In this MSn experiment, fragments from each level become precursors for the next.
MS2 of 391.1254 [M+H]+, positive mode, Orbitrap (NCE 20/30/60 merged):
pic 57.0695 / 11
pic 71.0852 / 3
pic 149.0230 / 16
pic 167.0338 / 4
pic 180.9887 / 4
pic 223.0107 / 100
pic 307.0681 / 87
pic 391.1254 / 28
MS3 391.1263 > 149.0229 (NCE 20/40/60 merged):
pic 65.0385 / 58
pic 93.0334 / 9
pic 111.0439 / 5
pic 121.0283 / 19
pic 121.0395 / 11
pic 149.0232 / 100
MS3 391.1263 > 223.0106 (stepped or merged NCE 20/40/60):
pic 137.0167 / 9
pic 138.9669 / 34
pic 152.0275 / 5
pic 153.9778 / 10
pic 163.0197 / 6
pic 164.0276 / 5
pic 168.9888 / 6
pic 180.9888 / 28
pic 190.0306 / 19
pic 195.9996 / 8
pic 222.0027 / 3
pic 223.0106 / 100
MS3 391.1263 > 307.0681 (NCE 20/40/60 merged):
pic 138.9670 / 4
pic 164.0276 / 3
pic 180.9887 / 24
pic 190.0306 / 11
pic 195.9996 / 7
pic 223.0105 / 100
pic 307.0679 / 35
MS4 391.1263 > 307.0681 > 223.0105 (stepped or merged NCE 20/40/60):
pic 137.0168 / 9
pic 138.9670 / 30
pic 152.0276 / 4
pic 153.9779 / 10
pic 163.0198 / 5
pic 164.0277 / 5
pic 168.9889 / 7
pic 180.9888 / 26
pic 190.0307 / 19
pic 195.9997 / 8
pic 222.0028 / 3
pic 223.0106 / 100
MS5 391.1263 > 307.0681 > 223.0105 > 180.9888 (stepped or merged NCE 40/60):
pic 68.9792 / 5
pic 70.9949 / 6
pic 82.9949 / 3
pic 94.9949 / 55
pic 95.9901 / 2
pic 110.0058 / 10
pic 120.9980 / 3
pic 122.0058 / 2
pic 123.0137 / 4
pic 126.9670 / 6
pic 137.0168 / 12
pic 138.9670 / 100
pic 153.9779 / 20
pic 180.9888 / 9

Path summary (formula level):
C18H23N4O2S2+ -(C10H16O2)-> C8H7N4S2+
C18H23N4O2S2+ -(C5H8O)-> C13H15N4OS2+ -(C5H8O)-> C8H7N4S2+ -(CH2N2)-> C7H5N2S2+
Question: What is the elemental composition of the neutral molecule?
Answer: C18H22N4O2S2
Question: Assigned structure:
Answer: CC(C)CC(=O)Nc1nc2cc3sc(NC(=O)CC(C)C)nc3cc2s1
